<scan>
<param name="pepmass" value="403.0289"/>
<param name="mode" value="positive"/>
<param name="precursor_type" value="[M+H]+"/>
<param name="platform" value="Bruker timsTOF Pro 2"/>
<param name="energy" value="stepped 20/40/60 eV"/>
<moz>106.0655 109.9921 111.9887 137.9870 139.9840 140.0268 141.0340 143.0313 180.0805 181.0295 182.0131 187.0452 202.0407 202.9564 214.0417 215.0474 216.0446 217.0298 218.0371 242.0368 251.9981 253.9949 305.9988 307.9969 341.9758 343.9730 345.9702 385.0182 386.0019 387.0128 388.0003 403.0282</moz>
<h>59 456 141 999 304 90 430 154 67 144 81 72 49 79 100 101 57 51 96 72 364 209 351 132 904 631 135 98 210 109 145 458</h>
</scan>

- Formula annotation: C16H16Cl2N2O4S
- Any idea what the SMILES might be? Cc1ccc(NS(=O)(=O)c2cc(C(=O)NCCO)ccc2Cl)cc1Cl
